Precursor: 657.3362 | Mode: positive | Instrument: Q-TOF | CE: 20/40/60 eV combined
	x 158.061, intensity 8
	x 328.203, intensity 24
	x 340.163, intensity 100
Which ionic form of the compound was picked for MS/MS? [2M+Na]+
MolecularFormula: C17H23N3O3
Which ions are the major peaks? 340.163 C17H23N3NaO3+, 158.061 C10H8NO+
Structure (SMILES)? CCC1CN(C(=O)C2CC(=O)N(Cc3ccccn3)C2)CCO1
